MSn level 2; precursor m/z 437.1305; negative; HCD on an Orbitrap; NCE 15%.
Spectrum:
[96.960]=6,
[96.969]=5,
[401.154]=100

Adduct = [M+Cl]-
Precursor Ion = C21H26ClN2O4S-
Neutral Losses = ClH (hydrogen chloride) to 401.154
Formula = C21H26N2O4S
Groups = amide; aniline nitrogen; sulfonamide; benzene ring
Name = N-cyclohexyl-2-{[(4-ethoxyphenyl)sulfonyl]amino}benzamide
Smiles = c1ccc(NS(=O)(=O)c2ccc(OCC)cc2)c(C(=O)NC2CCCCC2)c1
